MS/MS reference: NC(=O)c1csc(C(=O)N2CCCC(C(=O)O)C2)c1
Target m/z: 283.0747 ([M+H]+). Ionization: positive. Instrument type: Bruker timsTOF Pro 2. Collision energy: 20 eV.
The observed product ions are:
84.0814 3 C5H10N+
112.0762 4 C6H10NO+
153.9961 100 C6H4NO2S+
237.0696 13 C11H13N2O2S+
248.0380 6 C12H10NO3S+
265.0644 44 C12H13N2O3S+
283.0751 18 C12H15N2O4S+
CCS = 163.6
